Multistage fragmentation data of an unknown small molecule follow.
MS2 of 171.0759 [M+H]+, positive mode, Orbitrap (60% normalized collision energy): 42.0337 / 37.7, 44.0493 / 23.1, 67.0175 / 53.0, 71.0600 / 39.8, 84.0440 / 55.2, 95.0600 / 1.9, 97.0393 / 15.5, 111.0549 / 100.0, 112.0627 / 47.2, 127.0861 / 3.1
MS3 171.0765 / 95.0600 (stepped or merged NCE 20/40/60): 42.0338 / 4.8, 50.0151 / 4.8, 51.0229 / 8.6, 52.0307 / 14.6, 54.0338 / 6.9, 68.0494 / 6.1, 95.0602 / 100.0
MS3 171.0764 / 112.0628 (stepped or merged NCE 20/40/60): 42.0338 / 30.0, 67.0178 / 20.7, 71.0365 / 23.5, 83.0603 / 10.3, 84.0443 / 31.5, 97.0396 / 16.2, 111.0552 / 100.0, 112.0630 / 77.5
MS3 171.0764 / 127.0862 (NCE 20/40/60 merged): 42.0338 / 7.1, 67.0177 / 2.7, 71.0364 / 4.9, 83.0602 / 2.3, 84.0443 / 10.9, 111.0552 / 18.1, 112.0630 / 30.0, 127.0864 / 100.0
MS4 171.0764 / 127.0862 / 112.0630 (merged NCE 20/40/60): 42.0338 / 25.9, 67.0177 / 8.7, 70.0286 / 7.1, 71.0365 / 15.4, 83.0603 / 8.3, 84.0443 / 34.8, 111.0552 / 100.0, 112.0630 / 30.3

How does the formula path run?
C7H11N2O3+, minus C2H4O3 gives C5H7N2+
C7H11N2O3+, minus C2H3O2 gives C5H8N2O+
C7H11N2O3+, minus CO2 gives C6H11N2O+, minus CH3 gives C5H8N2O+
1. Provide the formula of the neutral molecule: C7H10N2O3
2. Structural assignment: COc1c(C(=O)O)c(C)nn1C
